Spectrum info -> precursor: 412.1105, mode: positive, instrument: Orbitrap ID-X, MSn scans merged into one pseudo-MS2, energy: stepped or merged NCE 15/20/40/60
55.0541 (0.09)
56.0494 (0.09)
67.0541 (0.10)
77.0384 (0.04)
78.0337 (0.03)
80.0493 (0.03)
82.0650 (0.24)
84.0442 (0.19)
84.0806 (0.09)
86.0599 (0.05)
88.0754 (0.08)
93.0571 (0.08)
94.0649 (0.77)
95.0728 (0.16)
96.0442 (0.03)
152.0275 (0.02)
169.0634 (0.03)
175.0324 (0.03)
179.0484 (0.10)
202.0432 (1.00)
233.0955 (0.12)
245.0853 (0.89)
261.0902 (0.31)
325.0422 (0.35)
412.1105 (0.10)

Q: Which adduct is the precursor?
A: [M+H]+
Q: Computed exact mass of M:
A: 411.1035
Q: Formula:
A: C16H21N5O4S2
Q: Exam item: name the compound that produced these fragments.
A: N-(2,1,3-BENZOTHIADIAZOL-4-YL)-1-(MORPHOLINE-4-SULFONYL)PIPERIDINE-4-CARBOXAMIDE
Q: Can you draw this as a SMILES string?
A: O=C(Nc1cccc2nsnc12)C1CCN(S(=O)(=O)N2CCOCC2)CC1
